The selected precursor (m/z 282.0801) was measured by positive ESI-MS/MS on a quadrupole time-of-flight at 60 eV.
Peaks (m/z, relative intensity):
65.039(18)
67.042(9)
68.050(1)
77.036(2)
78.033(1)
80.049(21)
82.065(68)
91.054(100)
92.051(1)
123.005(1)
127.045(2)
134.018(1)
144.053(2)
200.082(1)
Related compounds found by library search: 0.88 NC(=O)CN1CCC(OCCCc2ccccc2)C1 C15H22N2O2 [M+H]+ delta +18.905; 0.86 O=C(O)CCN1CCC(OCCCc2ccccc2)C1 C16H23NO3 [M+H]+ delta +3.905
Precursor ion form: [M+H]+
MONOISOTOPIC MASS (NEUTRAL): 281.0722
Which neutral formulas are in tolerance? C13H13ClFN3O (-1.0 ppm), C13H15NO4S (+2.3 ppm), C7H15ClF3N3O3 (-9.2 ppm); 30 CHNOPSFCl formulas within 10 ppm
Elemental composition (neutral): C13H15NO4S
Top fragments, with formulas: 91.054 C7H7+, 82.065 C5H8N+, 80.049 C5H6N+
Interpret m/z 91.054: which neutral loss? C6H9NO4S
Key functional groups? carboxylic acid, sulfonamide, benzene ring, alkyne
Report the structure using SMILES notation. C#CCCC(NS(=O)(=O)c1ccc(C)cc1)C(=O)O
Exam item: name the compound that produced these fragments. (2S)-2-(4-methylbenzenesulfonamido)hex-5-ynoic acid
